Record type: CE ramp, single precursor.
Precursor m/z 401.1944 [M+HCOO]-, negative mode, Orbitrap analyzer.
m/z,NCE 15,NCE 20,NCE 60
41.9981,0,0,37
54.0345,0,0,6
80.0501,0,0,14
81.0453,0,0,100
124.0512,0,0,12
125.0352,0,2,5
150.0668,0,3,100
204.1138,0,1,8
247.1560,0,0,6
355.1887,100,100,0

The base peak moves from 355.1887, C18H23N6O2-, at the lowest energy to 150.0668, C7H8N3O-, at the highest.
Fragmentation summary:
355.1887 C18H23N6O2-, 150.0668 C7H8N3O-, 124.0512 C5H6N3O-, 81.0453 C4H5N2-, 41.9981 CNO-
Give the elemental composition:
C18H24N6O2
Give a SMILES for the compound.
Cc1cn[nH]c1C(=O)N1CCN(C(=O)c2[nH]ncc2C)C2CCCCC21
